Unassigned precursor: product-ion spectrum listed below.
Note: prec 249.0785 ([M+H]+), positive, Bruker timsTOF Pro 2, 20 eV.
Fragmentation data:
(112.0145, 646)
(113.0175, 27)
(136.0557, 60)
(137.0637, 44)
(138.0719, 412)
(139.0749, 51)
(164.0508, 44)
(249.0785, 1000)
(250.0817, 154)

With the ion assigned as [M+H]+, the free molecule has mass 249.0785 - 1.0073 = 248.0712.
Formula: C11H9FN4O2, +1.1 ppm, RDBE 9 (one of 22 candidates at 10 ppm).
Peak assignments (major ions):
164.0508 C9H7FNO+, loss of C2H3N3O
138.0719 C8H9FN+, loss of C3HN3O2
137.0637 C8H8FN+, loss of C3H2N3O2
136.0557 C8H7FN+, loss of C3H3N3O2
112.0145 C3H2N3O2+, loss of C8H8FN
Assign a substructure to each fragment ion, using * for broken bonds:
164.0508 *C(=O)N1CCc2ccc(F)cc21
138.0719 *N1CCc2ccc(F)cc21
137.0637 *N1CCc2ccc(F)cc21
136.0557 *N1CCc2ccc(F)cc21
Annotation: O=C(c1nc(=O)[nH][nH]1)N1CCc2ccc(F)cc21, C11H9FN4O2
